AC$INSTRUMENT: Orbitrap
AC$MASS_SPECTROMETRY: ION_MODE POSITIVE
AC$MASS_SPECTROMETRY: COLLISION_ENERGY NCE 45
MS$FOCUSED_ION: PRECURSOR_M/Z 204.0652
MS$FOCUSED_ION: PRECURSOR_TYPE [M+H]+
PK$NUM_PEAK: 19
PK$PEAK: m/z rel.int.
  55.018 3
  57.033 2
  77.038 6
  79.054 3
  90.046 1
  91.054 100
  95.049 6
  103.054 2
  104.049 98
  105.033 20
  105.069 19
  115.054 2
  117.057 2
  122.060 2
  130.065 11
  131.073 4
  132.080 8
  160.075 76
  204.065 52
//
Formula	C11H9NO3
Fragments	160.075 C10H10NO+; 132.080 C9H10N+; 130.065 C9H8N+
Diagnostic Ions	77.038 = phenyl
Rdbe	8
Groups	carboxylic acid, benzene ring
Smiles	Cc1nc(-c2ccccc2)oc1C(=O)O
